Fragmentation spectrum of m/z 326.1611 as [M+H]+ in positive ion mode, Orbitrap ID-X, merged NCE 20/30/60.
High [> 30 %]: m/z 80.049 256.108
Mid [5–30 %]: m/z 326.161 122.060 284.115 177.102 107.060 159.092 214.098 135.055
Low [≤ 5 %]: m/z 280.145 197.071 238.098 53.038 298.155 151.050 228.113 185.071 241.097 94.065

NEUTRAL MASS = 325.1539
FRAGMENTS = 284.115 C14H14N5O2+; 135.055 C7H7N2O+; 122.060 C7H8NO+; 107.060 C6H7N2+; 80.049 C5H6N+
NEUTRAL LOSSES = C3H6 (propene) to 284.115
FORMULA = C17H19N5O2
SMILES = CC(C)n1nnc2ccc(NC(=O)CCn3cccc3)cc2c1=O
